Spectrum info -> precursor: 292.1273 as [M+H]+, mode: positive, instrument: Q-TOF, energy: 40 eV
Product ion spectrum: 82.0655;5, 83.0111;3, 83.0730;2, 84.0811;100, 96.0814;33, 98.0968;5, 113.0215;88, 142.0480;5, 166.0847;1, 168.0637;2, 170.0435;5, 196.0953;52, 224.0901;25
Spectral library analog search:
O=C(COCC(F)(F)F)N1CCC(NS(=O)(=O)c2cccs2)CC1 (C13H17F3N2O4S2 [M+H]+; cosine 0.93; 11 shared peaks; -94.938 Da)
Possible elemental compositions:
C12H16F3N3O2 (+1.9 ppm), C9H18ClN7O2 (-3.5 ppm), C18H14FN3 (+9.8 ppm); 22 CHNOPSFCl formulas within 10 ppm
MolecularFormula:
C12H16F3N3O2
Any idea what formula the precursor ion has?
C12H17F3N3O2+
Label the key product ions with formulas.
196.0953 C8H13F3NO+; 113.0215 C3H4F3O+; 84.0811 C5H10N+
Rings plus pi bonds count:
5
Candidate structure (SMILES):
O=C(COCC(F)(F)F)N1CCCC(n2cccn2)C1
What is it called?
1-[3-(1H-pyrazol-1-yl)piperidin-1-yl]-2-(2,2,2-trifluoroethoxy)ethan-1-one
